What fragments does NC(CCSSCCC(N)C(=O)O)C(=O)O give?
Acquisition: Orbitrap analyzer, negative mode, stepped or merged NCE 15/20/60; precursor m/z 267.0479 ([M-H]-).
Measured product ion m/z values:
(132.012,100) C4H6NO2S-
(134.028,50) C4H8NO2S-
(72.009,49) C2H2NO2-
(114.985,34) C4H3O2S-
(267.047,27) C8H15N2O4S2-
(70.996,24) C3H3S-
(44.998,9) CHO2-
